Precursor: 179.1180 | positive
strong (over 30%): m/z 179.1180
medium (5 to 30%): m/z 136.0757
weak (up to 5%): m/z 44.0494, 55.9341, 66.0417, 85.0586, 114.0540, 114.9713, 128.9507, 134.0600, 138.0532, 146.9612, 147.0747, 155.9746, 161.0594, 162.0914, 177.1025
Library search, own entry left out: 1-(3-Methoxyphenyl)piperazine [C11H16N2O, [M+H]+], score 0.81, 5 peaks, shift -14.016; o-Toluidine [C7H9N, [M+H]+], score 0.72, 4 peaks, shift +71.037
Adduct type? [M+H]+
Formula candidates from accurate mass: C10H14N2O (+0.6 ppm)
Assigned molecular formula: C10H14N2O
Structure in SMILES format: C1CN(c2ccc(O)cc2)CCN1
Putative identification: 1-(4-Hydroxyphenyl)piperazine
MS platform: Orbitrap ID-X
Which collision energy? NCE 20
